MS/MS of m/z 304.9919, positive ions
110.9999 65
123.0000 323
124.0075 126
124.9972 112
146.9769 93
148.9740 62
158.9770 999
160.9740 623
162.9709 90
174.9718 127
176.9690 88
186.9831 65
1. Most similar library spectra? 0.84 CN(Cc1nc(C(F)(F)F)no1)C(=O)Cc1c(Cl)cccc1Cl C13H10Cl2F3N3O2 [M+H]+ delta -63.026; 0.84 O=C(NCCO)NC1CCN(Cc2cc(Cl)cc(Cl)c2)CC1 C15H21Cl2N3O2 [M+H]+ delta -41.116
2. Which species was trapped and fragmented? [M+H]+
3. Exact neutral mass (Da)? 303.9840
4. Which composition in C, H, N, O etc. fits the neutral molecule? C11H10Cl2N2O2S
5. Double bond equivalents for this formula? 7
6. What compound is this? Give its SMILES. Cc1ccn(S(=O)(=O)c2cc(C)c(Cl)cc2Cl)n1
7. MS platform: Bruker timsTOF Pro 2
8. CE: 40 eV
9. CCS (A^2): 159.2
